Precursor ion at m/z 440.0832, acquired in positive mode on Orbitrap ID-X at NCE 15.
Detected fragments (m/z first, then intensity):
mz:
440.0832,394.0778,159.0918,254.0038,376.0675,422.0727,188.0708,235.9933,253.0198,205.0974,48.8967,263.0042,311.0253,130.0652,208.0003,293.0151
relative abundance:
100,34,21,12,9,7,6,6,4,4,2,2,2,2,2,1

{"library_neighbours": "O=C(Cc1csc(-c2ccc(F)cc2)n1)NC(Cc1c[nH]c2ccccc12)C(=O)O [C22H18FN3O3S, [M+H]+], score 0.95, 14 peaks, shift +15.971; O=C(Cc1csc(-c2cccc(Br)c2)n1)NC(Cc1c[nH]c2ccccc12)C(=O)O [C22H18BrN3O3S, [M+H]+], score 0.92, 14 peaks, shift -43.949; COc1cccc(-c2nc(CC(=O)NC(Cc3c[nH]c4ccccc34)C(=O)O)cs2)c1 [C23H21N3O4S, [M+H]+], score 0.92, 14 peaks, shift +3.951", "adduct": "[M+H]+", "formula": "C22H18ClN3O3S", "fragments": "422.0727 C22H17ClN3O2S+, 394.0778 C21H17ClN3OS+, 376.0675 C21H15ClN3S+, 188.0708 C11H10NO2+, 159.0918 C10H11N2+"}
